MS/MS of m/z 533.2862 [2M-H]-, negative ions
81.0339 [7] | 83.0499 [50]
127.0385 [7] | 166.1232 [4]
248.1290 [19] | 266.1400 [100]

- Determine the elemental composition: C14H21NO4
- Give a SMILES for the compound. O=C(O)CCCCC(=O)N1CC2C3CCC(O3)C2C1
- What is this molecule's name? 6-{10-oxa-4-azatricyclo[5.2.1.0,2,6]decan-4-yl}-6-oxohexanoic acid
- Instrument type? Bruker timsTOF Pro 2
- Which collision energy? 60 eV
- CCS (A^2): 233.3
